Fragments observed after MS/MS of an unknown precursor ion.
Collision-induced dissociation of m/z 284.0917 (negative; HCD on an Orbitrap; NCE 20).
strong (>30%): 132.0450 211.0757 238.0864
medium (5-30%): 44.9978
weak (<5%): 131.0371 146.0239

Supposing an [M+HCOO]- ion, M works out to 284.0917 - 44.9982 = 239.0935 Da.
5 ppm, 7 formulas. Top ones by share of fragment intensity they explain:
C10H13F4NO +0.7 ppm, 4%
C10H14ClN5 -1.2 ppm, 82%
C8H10FN7O +1.7 ppm, 82%
C7H17N3O4S -2.0 ppm, 4%
C15H13NO2 -4.7 ppm, 100%
Best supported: C15H13NO2, mass error -4.7 ppm, RDBE 10.
Peak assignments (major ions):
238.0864 C15H12NO2-, loss of formic acid from the adduct (CH2O2)
211.0757 C14H11O2-, loss of C2H3NO2
132.0450 C8H6NO-, loss of C8H8O3
131.0371 C8H5NO-, loss of C8H9O3
Predicted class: Stilbenes
Structure: N#CC(Cc1ccc(O)cc1)c1ccc(O)cc1 (C15H13NO2).
